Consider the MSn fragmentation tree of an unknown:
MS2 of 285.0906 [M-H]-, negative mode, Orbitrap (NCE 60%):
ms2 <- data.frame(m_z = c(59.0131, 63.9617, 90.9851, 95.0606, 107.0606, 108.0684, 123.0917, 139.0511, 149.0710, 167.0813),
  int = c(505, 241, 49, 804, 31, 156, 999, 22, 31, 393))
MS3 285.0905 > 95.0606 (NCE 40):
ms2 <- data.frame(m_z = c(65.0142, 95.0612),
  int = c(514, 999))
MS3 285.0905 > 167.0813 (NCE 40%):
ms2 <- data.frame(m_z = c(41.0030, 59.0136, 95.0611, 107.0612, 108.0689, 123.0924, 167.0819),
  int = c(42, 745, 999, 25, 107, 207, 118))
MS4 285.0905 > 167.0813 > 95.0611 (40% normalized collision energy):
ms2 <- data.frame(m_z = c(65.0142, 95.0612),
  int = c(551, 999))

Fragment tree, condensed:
C12H17N2O4S- -(C7H10O4S)-> C5H7N2-
Q: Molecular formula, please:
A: C12H18N2O4S
Q: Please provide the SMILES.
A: Cc1nn(C2CCS(=O)(=O)C2)c(C)c1CCC(=O)O
